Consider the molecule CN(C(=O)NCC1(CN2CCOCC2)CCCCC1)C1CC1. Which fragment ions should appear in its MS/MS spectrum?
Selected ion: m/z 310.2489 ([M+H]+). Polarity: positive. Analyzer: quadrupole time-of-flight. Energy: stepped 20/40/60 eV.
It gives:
abundant (above 30% of base peak) at m/z 310.2497 [C17H32N3O2+] 239.1760 [C13H23N2O2+].
less abundant (5-30%) at m/z 223.1815 [C13H23N2O+] 98.0607 [C5H8NO+] 88.0763 [C4H10NO+].
low abundance (below 5%) at m/z 109.1017 [C8H13+] 196.1704 [C12H22NO+] 100.0762 [C5H10NO+].
